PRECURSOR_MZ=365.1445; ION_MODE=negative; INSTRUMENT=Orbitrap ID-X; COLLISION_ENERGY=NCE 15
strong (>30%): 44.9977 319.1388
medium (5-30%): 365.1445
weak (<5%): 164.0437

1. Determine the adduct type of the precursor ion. [M+HCOO]-
2. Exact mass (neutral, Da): 320.1460
3. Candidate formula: C13H19F3N4O2
4. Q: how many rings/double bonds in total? 5
5. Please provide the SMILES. CC1(C)CC(NC(=O)Nc2cnn(CC(F)(F)F)c2)CCO1
